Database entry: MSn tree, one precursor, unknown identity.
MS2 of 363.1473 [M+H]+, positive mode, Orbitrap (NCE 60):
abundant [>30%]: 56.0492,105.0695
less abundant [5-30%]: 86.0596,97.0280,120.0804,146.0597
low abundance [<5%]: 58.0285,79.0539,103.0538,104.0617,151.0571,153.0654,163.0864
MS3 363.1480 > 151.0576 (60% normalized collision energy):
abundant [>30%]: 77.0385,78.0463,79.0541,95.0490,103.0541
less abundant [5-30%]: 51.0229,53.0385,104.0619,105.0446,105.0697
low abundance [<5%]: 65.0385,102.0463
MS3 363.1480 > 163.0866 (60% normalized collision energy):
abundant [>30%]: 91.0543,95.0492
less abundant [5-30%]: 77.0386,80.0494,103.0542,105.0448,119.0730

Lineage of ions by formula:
C17H23N4O3S+ -(C8H12N4O3)-> C9H11S+
C17H23N4O3S+ -(C8H12N2O2S)-> C9H11N2O+
Predicted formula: C17H22N4O3S. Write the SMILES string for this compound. CSCc1cccc(CNC(=O)NC2CCOC2c2nc(C)no2)c1.
